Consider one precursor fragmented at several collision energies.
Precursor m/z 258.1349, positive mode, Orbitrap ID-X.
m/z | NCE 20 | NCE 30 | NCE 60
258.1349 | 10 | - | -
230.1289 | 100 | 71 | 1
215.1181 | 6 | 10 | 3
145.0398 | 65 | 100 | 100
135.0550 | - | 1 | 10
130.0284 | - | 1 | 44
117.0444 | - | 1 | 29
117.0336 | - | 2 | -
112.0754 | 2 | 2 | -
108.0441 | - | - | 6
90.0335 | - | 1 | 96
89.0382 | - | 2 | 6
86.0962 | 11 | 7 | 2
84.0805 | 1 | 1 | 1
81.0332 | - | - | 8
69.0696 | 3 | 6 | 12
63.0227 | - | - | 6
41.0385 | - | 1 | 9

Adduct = [M+H]+
Fragments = 130.0284 C8H4NO+; 90.0335 C6H4N+; 86.0962 C5H12N+; 69.0696 C5H9+
Formula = C13H15N5O
Smiles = CC1CCCN1C(=O)c1ccc(-c2nn[nH]n2)cc1
